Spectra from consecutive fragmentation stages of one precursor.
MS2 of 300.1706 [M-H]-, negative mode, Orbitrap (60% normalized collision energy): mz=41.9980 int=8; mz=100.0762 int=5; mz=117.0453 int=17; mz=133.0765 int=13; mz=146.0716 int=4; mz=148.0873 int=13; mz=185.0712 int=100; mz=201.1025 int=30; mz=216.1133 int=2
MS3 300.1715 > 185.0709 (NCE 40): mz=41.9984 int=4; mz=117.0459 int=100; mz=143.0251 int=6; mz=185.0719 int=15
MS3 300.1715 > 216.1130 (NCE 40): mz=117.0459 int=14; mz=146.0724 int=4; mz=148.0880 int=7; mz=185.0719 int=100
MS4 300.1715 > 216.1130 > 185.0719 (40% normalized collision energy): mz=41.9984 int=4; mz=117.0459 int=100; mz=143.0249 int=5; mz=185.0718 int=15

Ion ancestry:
C17H22N3O2- -(C6H13NO)-> C11H9N2O-
C17H22N3O2- -(C5H8O)-> C12H14N3O- -(CH5N)-> C11H9N2O-
1. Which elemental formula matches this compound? C17H23N3O2
2. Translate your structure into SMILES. CCCCC(=O)NN=C(C)c1cccc(NC(=O)C2CC2)c1
